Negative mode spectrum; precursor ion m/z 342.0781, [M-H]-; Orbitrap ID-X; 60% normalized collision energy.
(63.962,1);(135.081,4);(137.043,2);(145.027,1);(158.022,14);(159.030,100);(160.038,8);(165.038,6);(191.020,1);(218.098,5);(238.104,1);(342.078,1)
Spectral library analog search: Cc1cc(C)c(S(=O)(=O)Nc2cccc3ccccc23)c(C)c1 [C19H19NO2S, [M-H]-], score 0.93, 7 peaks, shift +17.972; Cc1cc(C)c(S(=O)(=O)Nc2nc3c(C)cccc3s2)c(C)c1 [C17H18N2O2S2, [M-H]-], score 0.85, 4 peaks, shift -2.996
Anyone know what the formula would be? C16H16F3NO2S
Identify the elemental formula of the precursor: C16H15F3NO2S-
Fragment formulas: 165.038 C9H9OS-; 160.038 C7H5F3N-; 158.022 C7H3F3N-
Chemical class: Benzene and substituted derivatives / Sulfanilides
Compound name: m-3M3FBS
Structure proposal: Cc1cc(C)c(S(=O)(=O)Nc2cccc(C(F)(F)F)c2)c(C)c1
